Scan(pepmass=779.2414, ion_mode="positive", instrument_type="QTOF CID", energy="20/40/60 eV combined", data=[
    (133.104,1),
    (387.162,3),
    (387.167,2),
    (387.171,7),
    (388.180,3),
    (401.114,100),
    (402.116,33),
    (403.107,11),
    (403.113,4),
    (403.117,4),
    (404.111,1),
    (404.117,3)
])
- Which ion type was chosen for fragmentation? [2M+Na]+
- Give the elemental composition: C18H22N2O5S
- Structure, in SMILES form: CCc1cc(S(=O)(=O)N2CCN(C(=O)c3ccco3)CC2)ccc1OC
